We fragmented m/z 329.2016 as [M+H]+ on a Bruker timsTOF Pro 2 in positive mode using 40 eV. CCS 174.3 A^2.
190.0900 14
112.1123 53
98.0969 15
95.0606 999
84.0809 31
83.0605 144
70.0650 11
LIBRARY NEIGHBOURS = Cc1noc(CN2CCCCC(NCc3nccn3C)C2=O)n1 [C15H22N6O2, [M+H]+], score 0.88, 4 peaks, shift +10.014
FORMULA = C15H28N4O2S
FRAGMENTS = 112.1123 C7H14N+; 95.0606 C5H7N2+; 84.0809 C5H10N+; 83.0605 C4H7N2+
DIAGNOSTIC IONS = 84.0809 = tetrahydropyridinium (piperidine type)
SMILES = c1cn(C)c(CNC2CCN(S(=O)(=O)C(C)C)CC2CC)n1
